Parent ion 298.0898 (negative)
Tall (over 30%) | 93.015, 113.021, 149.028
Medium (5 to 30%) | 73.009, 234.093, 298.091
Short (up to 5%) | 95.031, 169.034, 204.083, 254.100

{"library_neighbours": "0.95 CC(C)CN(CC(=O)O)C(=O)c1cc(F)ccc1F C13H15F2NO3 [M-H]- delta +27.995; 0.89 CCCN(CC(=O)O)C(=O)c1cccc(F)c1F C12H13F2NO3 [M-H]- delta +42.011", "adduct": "[M-H]-", "candidate_formulas": "C14H15F2NO4 (+0.5 ppm), C8H19FN5O2PS (-3.5 ppm), C7H12F3N7O3 (+5.7 ppm), C20H13NO2 (+8.2 ppm), C12H23ClFNS2 (+8.8 ppm); 38 CHNOPSFCl formulas within 10 ppm", "formula": "C14H15F2NO4", "fragments": "254.100 C13H14F2NO2-; 234.093 C13H13FNO2-; 149.028 C8H4FNO-; 113.021 C6H3F2-; 73.009 C6H-", "smiles": "O=C(O)CN(C(=O)c1cc(F)ccc1F)C1CCOCC1", "instrument": "Bruker timsTOF Pro 2", "collision_energy": "20/40/60 eV combined", "ccs": "166.8"}
